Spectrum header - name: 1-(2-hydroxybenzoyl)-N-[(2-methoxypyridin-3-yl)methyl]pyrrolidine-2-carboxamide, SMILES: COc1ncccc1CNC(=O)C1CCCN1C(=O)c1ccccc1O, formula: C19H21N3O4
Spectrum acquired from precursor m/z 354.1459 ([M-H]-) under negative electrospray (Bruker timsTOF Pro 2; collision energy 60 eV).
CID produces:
large (over 30%): 78.035, 93.036, 114.056, 121.041
medium (5 to 30%): 94.029, 108.045, 118.029, 121.029, 132.033, 170.061, 215.081, 224.059
Ion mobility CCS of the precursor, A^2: 186.2
